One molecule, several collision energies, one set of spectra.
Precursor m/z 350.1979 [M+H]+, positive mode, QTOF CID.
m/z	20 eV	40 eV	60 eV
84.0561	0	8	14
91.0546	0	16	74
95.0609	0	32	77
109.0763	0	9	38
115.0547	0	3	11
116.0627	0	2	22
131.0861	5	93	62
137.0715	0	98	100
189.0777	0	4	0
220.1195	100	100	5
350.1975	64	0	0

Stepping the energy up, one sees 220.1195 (C10H14N5O+) lose its lead to 137.0715 (C7H9N2O+).
{"fragments": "220.1195 C10H14N5O+; 137.0715 C7H9N2O+; 131.0861 C10H11+; 116.0627 C9H8+; 115.0547 C9H7+; 109.0763 C6H9N2+; 95.0609 C5H7N2+; 91.0546 C7H7+", "formula": "C20H23N5O", "name": "3-(1-methyl-1H-imidazol-5-yl)-N-[1-(1,2,3,4-tetrahydronaphthalen-1-yl)-1H-pyrazol-5-yl]propanamide", "smiles": "Cn1cncc1CCC(=O)Nc1ccnn1C1CCCc2ccccc21"}
